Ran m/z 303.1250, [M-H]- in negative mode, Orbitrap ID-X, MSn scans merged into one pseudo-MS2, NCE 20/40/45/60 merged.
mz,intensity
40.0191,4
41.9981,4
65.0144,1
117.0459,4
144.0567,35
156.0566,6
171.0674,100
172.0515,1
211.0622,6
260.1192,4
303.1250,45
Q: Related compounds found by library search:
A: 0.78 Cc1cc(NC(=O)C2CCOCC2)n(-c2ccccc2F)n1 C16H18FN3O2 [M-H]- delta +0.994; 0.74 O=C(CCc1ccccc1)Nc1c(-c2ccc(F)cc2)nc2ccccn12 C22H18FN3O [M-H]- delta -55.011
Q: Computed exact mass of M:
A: 304.1324
Q: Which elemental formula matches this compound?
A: C18H16N4O
Q: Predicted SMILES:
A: O=C(CCc1ccccc1)Nc1cnc(-c2cccnc2)nc1
Q: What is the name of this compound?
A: 3-PHENYL-N-[2-(PYRIDIN-3-YL)PYRIMIDIN-5-YL]PROPANAMIDE
